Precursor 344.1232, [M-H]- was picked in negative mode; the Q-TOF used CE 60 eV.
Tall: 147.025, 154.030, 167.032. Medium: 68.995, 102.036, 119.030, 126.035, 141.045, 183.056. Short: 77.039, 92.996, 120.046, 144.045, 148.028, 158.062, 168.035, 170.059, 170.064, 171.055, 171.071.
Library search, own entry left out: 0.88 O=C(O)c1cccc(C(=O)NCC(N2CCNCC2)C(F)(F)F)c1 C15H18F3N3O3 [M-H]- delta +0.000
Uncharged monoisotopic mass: 345.1300
Neutral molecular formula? C15H18F3N3O3
What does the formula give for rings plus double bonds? 7
Please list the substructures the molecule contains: carboxylic acid; amide; secondary amine; tertiary amine; benzene ring; piperazine; trifluoromethyl
Which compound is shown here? 4-{[3,3,3-trifluoro-2-(piperazin-1-yl)propyl]carbamoyl}benzoic acid
Inferred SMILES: O=C(O)c1ccc(C(=O)NCC(N2CCNCC2)C(F)(F)F)cc1
